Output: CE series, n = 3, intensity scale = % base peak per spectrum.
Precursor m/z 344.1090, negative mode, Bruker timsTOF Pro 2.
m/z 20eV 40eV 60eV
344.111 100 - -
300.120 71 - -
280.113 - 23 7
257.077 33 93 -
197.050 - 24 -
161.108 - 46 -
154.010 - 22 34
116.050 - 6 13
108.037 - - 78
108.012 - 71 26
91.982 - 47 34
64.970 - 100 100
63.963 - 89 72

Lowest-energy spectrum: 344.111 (C14H19FN3O4S-) on top. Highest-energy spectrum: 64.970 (HO2S-) on top.
So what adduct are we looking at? [M-H]-. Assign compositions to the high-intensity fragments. 300.120 C13H19FN3O2S-; 116.050 C8H6N-; 108.037 C7H5F-; 108.012 C2H6NO2S-; 91.982 CH2NO2S-; 64.970 HO2S-; 63.963 O2S-. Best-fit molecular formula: C14H20FN3O4S. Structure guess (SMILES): CN(C)S(=O)(=O)N1CCN(Cc2ccc(C(=O)O)cc2F)CC1.
